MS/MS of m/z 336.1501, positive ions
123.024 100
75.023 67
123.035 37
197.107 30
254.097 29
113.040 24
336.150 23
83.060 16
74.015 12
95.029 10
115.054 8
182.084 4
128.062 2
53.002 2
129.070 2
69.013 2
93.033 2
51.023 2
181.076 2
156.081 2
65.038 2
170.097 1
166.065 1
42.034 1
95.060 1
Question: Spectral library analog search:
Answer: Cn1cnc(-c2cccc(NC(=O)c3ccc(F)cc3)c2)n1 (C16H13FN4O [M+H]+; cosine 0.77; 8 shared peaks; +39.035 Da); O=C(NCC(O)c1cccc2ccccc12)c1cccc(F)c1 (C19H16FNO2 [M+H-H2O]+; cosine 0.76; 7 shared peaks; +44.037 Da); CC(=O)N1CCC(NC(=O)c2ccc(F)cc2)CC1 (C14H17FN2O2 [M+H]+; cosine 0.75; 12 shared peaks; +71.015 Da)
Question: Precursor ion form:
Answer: [M+H]+
Question: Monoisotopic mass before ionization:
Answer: 335.1434
Question: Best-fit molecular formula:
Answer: C20H18FN3O
Question: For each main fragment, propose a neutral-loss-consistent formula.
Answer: 197.107 C13H13N2+, 123.024 C7H4FO+, 75.023 C6H3+
Question: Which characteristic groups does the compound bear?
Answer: amide; benzene ring; pyrazole; aryl fluoride
Question: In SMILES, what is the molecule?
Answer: Cn1cc(C2CN(C(=O)c3ccccc3F)Cc3ccccc32)cn1
Question: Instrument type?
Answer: Orbitrap ID-X, MSn scans merged into one pseudo-MS2
Question: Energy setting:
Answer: NCE 20/30/40/60 merged
